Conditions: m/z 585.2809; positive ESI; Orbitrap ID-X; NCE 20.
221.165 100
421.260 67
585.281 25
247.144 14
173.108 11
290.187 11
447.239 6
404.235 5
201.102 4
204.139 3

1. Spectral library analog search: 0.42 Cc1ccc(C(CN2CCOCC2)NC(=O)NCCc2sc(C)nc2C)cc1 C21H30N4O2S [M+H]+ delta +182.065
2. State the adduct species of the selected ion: [M+H]+
3. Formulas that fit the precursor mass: C30H44ClF2N2O3P (-1.7 ppm), C32H36N6O5 (-1.9 ppm), C19H44Cl2F2N10O2S (+3.7 ppm); 235 CHNOPSFCl formulas within 5 ppm
4. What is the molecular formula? C32H36N6O5
5. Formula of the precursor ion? C32H37N6O5+
6. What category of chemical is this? Organic acids and derivatives > Carboxylic acids and derivatives > Amino acids, peptides, and analogues
7. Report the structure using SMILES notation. COc1ccc(C2(CNC(=O)C(C)(Cc3c[nH]c4ccccc34)NC(=O)Nc3ccc([N+](=O)[O-])cc3)CCCCC2)nc1
